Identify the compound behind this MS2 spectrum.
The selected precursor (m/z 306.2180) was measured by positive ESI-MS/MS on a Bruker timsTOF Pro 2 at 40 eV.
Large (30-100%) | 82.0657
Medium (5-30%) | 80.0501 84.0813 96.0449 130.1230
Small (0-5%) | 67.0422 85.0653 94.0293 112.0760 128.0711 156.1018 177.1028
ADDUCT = [M+H]+
FORMULA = C17H27N3O2
NAME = 4-{2-[3-(ethoxymethyl)pyrrolidine-1-carbonyl]-1H-pyrrol-1-yl}piperidine
SMILES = N1(C(=O)c2cccn2C2CCNCC2)CCC(COCC)C1
